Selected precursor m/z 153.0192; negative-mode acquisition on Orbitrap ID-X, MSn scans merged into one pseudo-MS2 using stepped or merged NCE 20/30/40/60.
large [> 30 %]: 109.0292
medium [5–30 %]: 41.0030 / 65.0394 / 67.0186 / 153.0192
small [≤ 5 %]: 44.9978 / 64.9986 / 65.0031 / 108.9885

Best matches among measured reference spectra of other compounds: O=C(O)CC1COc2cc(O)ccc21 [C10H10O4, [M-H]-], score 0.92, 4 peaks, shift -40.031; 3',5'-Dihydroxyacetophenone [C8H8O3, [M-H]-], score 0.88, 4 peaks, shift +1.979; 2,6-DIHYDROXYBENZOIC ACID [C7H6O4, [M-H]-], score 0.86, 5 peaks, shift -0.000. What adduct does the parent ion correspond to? [M-H]-. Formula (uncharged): C7H6O4. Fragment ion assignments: 109.0292 C6H5O2-, 65.0394 C5H5-. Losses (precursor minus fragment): CO2 (carbon dioxide) to 109.0292. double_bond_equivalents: 5. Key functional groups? carboxylic acid; phenol; benzene ring. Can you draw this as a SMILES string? O=C(O)c1cc(O)cc(O)c1. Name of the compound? 3,5-DIHYDROXYBENZOIC ACID.
